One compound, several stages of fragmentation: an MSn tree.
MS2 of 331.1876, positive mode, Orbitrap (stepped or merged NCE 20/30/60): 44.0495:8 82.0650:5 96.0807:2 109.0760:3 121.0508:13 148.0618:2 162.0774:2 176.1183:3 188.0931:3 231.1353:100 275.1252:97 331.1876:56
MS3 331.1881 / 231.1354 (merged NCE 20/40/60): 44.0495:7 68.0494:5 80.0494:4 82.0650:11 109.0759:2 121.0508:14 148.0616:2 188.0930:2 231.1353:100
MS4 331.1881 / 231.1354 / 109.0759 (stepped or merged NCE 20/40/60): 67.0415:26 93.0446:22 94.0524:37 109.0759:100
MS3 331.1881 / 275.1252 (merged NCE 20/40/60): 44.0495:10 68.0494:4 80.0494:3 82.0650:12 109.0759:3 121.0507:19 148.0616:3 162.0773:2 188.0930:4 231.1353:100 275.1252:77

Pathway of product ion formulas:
C16H23N6O2+, minus C5H8O2 gives C11H15N6+, minus C5H6N4 gives C6H9N2+
C16H23N6O2+, minus C4H8 gives C12H15N6O2+
Q: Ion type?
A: [M+H]+
Q: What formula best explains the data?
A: C16H22N6O2
Q: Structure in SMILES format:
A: n1cn2nc(N3CC4CN(C(=O)OC(C)(C)C)CC4C3)ccc2n1
